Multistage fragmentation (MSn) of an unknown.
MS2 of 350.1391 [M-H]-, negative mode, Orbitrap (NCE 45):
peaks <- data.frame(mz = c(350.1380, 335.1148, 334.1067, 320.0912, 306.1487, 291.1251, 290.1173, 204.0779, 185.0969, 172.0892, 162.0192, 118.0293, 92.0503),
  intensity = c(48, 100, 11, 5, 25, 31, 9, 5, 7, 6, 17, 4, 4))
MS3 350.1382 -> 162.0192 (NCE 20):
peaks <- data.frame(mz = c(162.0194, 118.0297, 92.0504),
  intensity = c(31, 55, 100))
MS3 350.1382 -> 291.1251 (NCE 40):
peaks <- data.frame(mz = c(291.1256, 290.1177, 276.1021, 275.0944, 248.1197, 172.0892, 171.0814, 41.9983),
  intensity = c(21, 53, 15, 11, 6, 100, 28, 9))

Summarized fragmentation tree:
C21H20NO4- -(C13H16O)-> C8H4NO3-
C21H20NO4- -(C2H3O2)-> C19H17NO2-
From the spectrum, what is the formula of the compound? C21H21NO4. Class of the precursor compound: Anilides. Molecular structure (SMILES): CC1(C)C(=O)C(C)(C)c2cc(C(=O)Nc3ccc(C(=O)O)cc3)ccc21.
